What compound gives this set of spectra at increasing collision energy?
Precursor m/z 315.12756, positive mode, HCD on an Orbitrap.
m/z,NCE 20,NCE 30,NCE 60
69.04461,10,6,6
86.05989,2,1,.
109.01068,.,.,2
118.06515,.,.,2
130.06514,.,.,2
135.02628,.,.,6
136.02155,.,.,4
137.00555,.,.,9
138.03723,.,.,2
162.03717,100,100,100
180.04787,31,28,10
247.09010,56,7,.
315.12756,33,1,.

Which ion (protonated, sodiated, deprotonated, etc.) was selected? [M+H]+
Key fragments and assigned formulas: 247.09010 C13H15N2OS+, 180.04787 C9H10NOS+, 162.03717 C9H8NS+
Neutral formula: C16H18N4OS
Annotated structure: O=C(CC(c1ccsc1)n1cccc1)NCCn1ccnc1
Common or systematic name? EiM08-39310
